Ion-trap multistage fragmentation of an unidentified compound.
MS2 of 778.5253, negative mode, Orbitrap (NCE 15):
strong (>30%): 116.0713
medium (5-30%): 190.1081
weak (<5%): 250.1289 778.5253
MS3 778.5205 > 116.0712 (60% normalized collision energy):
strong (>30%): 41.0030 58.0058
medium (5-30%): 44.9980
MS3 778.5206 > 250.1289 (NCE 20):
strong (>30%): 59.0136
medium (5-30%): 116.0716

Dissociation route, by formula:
C42H72N3O10- -(C37H62N2O8)-> C5H10NO2-
1. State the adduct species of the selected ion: [M+HCOO]-
2. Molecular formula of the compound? C41H71N3O8
3. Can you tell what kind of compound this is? Organooxygen compounds
4. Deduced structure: C1(O)C(C)OC(OC2C(CCN3CCCCC3)CC(C)C(=O)C=CC(C)=CC(CN3CCCCC3)C(CC)OC(=O)CC(O)C2C)C(O)C1N(C)C
5. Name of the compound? Tildipirosin
